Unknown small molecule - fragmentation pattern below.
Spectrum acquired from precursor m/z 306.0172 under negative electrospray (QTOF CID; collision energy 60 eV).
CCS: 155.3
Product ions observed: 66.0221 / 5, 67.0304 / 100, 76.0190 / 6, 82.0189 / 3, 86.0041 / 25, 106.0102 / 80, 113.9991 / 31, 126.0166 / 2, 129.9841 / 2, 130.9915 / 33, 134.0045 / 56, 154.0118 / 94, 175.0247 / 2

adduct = [M-H]-
neutral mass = 307.0238
precursor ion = C10H7F3N3O3S-
fragments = 134.0045 C7HFNO-; 130.9915 C3H3N2O2S-; 67.0304 C3H3N2-
formula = C10H8F3N3O3S
rdbe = 7
groups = phenol, aniline nitrogen, sulfonamide, benzene ring, pyrazole, trifluoromethyl
smiles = O=S(=O)(Nc1cc(C(F)(F)F)ccc1O)c1cn[nH]c1
